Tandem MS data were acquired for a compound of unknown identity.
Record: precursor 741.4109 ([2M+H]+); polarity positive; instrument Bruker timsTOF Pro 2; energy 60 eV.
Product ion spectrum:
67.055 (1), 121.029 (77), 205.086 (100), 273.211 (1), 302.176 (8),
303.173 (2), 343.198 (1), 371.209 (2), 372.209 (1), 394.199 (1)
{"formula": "C20H26N4O3", "groups": "amide, benzene ring, piperidine", "smiles": "O=C(c1ccc(OC2CCOCC2)cc1)N1CCCC(Cn2ccnn2)C1"}
